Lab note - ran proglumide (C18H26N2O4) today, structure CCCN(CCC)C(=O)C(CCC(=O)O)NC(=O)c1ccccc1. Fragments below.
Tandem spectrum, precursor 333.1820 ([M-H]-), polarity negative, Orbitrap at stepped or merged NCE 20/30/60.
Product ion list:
{"peak_mz": [41.998,71.013,116.050,120.045,121.029,144.082,160.040,160.076,168.139,170.061,188.071,232.061,261.160,289.191,333.181],
 "ab": [5,12,25,15,49,2,27,4,3,6,20,31,22,5,100],
 "ion": ["CNO-","C3H3O2-","C8H6N-","C7H6NO-","","C10H10N-","C9H6NO2-","C10H10NO-","C10H18NO-","C11H8NO-","C11H10NO2-","C12H10NO4-","C15H21N2O2-","C17H25N2O2-","C18H25N2O4-"]}
